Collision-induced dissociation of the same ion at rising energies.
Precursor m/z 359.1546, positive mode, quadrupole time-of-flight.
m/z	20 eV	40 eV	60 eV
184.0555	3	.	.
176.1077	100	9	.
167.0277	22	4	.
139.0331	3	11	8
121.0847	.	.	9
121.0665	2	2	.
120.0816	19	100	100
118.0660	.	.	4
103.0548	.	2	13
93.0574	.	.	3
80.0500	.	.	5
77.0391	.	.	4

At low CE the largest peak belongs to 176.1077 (C11H14NO+); by high CE, 120.0816 (C8H10N+) is largest.
Q: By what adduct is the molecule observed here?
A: [M+H]+
Q: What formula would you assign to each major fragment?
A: 176.1077 C11H14NO+; 167.0277 C7H7N2OS+; 139.0331 C6H7N2S+; 120.0816 C8H10N+; 103.0548 C8H7+
Q: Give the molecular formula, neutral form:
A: C18H22N4O2S
Q: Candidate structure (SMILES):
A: CCC(=O)Nc1ccc(C(C)NC(=O)C(C)Sc2ncccn2)cc1
